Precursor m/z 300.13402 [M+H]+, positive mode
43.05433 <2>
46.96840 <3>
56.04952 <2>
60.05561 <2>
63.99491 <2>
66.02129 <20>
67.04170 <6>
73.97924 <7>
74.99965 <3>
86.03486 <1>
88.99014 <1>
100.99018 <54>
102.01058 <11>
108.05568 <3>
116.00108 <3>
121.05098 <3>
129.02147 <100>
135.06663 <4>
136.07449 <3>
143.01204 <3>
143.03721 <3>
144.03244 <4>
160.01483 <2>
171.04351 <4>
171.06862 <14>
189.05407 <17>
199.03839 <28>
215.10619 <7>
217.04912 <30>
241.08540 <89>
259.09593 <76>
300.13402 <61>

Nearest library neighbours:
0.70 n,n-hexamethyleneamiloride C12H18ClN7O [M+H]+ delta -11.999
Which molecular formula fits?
C11H18ClN7O
Structural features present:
guanidine, aryl chloride
Compound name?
EIPA
Structure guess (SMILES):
CCN(c1nc(N)c(C(=O)N=C(N)N)nc1Cl)C(C)C
MS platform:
Orbitrap ID-X, MSn scans merged into one pseudo-MS2
Which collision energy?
merged NCE 20/30/40/60
